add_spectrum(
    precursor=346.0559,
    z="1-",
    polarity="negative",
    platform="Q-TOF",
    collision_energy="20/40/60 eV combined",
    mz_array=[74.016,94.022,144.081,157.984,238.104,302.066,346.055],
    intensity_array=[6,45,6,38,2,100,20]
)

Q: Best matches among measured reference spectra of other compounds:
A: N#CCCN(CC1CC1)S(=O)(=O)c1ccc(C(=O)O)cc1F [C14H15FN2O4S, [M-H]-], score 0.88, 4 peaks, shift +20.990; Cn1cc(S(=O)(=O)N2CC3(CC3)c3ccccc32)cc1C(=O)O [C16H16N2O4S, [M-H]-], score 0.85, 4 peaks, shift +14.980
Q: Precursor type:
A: [M-H]-
Q: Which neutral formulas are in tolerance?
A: C9H16ClF2N5O3S (+0.4 ppm), C17H14FNO4S (+1.2 ppm), C14H12F3NO6 (+4.3 ppm), C11H14ClF4N3O3 (-8.1 ppm); 99 CHNOPSFCl formulas within 10 ppm
Q: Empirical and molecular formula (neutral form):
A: C17H14FNO4S
Q: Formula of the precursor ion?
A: C17H13FNO4S-
Q: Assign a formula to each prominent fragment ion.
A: 302.066 C16H13FNO2S-, 157.984 C6H3FO2S-, 144.081 C10H10N-, 94.022 C6H3F-, 74.016 C6H2-
Q: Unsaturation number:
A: 11
Q: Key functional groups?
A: carboxylic acid; aniline nitrogen; sulfonamide; benzene ring; aryl fluoride
Q: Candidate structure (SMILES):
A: O=C(O)c1ccc(S(=O)(=O)N2CC3(CC3)c3ccccc32)c(F)c1
